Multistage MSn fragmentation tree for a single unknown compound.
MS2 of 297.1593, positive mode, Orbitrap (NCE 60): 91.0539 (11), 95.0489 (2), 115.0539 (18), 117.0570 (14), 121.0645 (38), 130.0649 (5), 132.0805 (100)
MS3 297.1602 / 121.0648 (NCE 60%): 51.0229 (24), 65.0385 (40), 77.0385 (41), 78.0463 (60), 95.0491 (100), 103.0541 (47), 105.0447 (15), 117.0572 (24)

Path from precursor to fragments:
C18H21N2O2+, minus C10H12N2O gives C8H9O+
ADDUCT	[M+H]+
FORMULA	C18H20N2O2
SMILES	COc1cccc(CC(=O)NC2Cc3ccccc3C2N)c1
